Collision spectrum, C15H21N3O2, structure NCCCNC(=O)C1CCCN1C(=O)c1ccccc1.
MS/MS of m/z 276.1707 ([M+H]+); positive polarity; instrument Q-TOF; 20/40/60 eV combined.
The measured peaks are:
strong (>30%): 105.0344 [C7H5O+] 174.0926 [C11H12NO+]
medium (5-30%): 77.0393 [C6H5+] 202.0873 [C12H12NO2+] 258.1610 [C15H20N3O+] 259.1461 [C15H19N2O2+] 276.1716 [C15H22N3O2+]
